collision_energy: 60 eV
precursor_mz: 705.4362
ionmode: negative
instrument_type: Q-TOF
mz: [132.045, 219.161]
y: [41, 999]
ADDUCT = [2M-H]-
FORMULA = C20H27N5O
SMILES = Cc1cnccc1CC(=O)N1CC(c2nc(C(C)C)n[nH]2)C(C2CC2)C1
